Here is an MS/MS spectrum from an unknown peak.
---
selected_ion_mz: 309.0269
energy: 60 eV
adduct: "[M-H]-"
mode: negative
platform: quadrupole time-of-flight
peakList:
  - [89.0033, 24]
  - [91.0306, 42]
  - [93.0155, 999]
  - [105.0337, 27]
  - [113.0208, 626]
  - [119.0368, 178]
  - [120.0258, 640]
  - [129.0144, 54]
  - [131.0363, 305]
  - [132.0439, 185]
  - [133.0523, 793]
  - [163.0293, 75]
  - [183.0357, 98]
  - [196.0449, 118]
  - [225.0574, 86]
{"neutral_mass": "310.0336", "precursor_ion": "C12H7F2N4O2S-", "fragments": "133.0523 C6H5N4-, 131.0363 C6H3N4-, 113.0208 C6H3F2-", "formula": "C12H8F2N4O2S", "rdbe": "10", "groups": "sulfonamide; benzene ring; pyridine; aryl fluoride", "smiles": "O=S(=O)(Nc1ccc2nncn2c1)c1ccc(F)cc1F"}
